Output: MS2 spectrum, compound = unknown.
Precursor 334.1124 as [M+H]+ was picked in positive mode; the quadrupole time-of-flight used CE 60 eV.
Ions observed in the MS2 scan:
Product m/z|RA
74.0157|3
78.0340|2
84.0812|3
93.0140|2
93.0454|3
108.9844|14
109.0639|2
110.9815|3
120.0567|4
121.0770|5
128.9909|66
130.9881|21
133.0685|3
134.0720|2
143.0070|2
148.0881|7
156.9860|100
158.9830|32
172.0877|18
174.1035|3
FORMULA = C17H17ClFN3O
SMILES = O=C(Nc1cccnc1N1CCCCC1)c1ccc(Cl)cc1F
NAME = 4-chloro-2-fluoro-N-[2-(piperidin-1-yl)pyridin-3-yl]benzamide
